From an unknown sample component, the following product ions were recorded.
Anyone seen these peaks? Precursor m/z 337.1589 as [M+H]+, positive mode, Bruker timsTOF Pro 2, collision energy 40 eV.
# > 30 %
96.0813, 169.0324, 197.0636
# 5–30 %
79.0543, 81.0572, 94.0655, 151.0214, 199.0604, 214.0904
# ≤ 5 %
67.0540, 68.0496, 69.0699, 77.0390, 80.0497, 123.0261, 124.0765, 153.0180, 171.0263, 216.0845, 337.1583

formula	C17H24N2O3S
groups	amide; secondary amine; benzene ring; pyrrolidine
smiles	CCS(=O)(=O)c1ccccc1CCNC(=O)C12CCC1CNC2
name	rac-(1R,5R)-N-{2-[2-(ethanesulfonyl)phenyl]ethyl}-3-azabicyclo[3.2.0]heptane-1-carboxamide
